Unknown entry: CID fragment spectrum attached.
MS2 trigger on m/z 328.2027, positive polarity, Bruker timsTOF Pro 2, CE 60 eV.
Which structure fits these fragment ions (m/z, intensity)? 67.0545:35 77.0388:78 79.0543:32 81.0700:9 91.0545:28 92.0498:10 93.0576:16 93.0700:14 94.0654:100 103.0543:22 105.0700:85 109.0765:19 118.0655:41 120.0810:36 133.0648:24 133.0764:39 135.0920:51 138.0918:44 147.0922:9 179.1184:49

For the [M+H]+ case the neutral comes to 328.2027 - 1.0073 = 327.1954 Da.
Within 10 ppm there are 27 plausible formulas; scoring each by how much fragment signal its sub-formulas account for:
C16H26FN3O3 -1.2 ppm, 100%
C19H25N3O2 +2.3 ppm, 100%
C12H22FN9O +7.0 ppm, 100%
C16H29N3O2S -8.0 ppm, 100%
Equal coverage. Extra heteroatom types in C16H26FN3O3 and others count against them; C19H25N3O2 stands (+2.3 ppm, RDBE 9).
Explaining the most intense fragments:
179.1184 C10H15N2O+, loss of C9H11NO
138.0918 C8H12NO+, loss of C11H14N2O
135.0920 C8H11N2+, loss of C11H15NO2
105.0700 C8H9+, loss of C11H17N3O2
77.0388 C6H5+, loss of C13H21N3O2; phenyl
Possible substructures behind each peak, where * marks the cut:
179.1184 *C1CCc2c(nc(C)n2CCO)C1
135.0920 *C1CCc2c(nc(C)n2*)C1
105.0700 *c1c(C)cccc1C
Pretty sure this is c12nc(C)n(CCO)c1CCC(NC(=O)c1c(C)cccc1C)C2 - formula checks out as C19H25N3O2.
